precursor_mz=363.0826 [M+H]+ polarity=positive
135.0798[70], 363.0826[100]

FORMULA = C17H18N2O3S2
FRAGMENTS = 135.0798 C9H11O+
SMILES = c1(CCNc2nc3c(S(C)(=O)=O)cccc3s2)ccc(OC)cc1
INSTRUMENT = Orbitrap ID-X
COLLISION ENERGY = 20% (normalized)
